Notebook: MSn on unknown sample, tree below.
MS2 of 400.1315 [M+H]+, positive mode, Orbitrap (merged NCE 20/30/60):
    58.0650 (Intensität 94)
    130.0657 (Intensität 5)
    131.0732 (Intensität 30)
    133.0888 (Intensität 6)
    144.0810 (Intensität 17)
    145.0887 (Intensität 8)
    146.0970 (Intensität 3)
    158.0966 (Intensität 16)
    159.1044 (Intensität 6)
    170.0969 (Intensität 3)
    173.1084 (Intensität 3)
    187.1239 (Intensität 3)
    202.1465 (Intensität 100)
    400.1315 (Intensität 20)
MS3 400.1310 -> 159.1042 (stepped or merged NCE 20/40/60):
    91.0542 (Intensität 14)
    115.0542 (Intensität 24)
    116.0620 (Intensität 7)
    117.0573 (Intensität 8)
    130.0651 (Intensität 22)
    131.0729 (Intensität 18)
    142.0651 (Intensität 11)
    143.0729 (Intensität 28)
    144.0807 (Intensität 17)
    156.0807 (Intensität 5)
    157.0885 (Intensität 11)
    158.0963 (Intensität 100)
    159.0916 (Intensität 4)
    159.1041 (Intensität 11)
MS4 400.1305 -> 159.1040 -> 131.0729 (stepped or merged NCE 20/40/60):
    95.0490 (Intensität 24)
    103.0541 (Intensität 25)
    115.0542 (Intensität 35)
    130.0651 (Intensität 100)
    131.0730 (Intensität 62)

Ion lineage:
C18H21F3N3O2S+ -(C7H8F3N2O2S)-> C11H13N+ -(C2H4)-> C9H9N+
Molecular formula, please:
C18H20F3N3O2S
Proposed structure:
N1(S(=O)(=O)c2c[nH]c(C(F)(F)F)c2)c2ccc(C)cc2C2CN(C)CCC21
